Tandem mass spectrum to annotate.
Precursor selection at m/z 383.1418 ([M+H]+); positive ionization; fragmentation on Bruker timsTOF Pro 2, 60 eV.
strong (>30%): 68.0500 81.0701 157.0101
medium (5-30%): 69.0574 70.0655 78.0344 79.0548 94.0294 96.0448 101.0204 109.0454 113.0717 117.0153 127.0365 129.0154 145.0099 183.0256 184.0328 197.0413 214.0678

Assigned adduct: [M+H]+. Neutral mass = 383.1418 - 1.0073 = 382.1345 Da.
Taking C18H20F2N2O5 from the 129 candidates at 10 ppm (+1.3 ppm error, RDBE 9).
Explaining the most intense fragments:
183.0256 C9H5F2O2+, loss of C9H16N2O3
157.0101 C7H3F2O2+, loss of C11H18N2O3
145.0099 C6H3F2O2+, loss of C12H18N2O3
127.0365 C7H5F2+, loss of C11H16N2O5
96.0448 C5H6NO+, loss of C13H15F2NO4
81.0701 C6H9+, loss of C12H12F2N2O5
79.0548 C6H7+, loss of C12H14F2N2O5
70.0655 C4H8N+, loss of C14H13F2NO5; pyrrolinium (proline/pyrrolidine immonium)
68.0500 C4H6N+, loss of C14H15F2NO5
Likely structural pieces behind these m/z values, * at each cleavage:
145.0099 *Oc1c(F)ccc(F)c1O*
81.0701 *C1CCC(*)CC1
79.0548 *C1CCC(*)CC1
Result: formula C18H20F2N2O5, SMILES O=C(O)C1CCC(NC(=O)N2CC3Oc4c(F)ccc(F)c4OC3C2)CC1
